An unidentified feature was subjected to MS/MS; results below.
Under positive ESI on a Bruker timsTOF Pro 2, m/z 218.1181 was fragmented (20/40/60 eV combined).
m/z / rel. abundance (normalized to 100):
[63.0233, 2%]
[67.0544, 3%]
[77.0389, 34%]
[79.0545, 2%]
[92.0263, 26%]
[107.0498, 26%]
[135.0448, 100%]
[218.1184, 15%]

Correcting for [M+H-CH3OH]+, the parent compound comes out at 218.1181 + 31.0189 = 249.1370 Da.
Considering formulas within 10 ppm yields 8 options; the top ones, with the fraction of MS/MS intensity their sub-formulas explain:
C7H19N7OS -0.6 ppm, 86%
C14H19NO3 +2.2 ppm, 100%
C8H20N5O2P +6.3 ppm, 100%
C7H16FN7O2 +8.4 ppm, 100%
Coverage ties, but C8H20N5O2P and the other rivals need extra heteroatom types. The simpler C14H19NO3 is right (+2.2 ppm; RDBE 6).
Main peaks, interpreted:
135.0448 C8H7O2+, loss of C5H9N; methylenedioxybenzyl or methoxybenzoyl
107.0498 C7H7O+, loss of C6H9NO
92.0263 C6H4O+, loss of C7H12NO
77.0389 C6H5+, loss of C7H11NO2; phenyl
67.0544 C5H7+, loss of C8H9NO2
Which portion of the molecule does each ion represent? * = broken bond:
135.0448 *C(=O)c1cccc(OC)c1
107.0498 *c1cccc(OC)c1
92.0263 *Oc1cccc(*)c1
77.0389 *c1cccc(*)c1
The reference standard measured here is N-(2-cyclopropyl-2-methoxyethyl)-3-methoxybenzamide, C14H19NO3, COc1cccc(C(=O)NCC(OC)C2CC2)c1.
